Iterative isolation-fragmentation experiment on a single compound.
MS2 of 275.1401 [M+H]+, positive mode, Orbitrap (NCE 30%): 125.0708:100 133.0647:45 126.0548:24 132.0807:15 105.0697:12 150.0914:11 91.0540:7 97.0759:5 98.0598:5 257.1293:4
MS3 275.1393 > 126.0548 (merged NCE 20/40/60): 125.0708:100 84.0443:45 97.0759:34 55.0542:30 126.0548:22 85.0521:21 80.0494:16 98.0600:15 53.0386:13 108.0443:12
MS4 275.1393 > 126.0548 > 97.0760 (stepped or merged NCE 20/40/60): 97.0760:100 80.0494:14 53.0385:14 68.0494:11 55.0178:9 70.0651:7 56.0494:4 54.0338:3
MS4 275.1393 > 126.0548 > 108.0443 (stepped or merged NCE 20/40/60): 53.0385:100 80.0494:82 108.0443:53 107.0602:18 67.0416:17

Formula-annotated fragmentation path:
C15H19N2O3+ -(C9H11NO)-> C6H8NO2+ -(H2O)-> C6H6NO+
Provide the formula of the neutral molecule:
C15H18N2O3
Candidate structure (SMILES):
O=C(CC1CCNC1=O)NC1(c2ccccc2)COC1
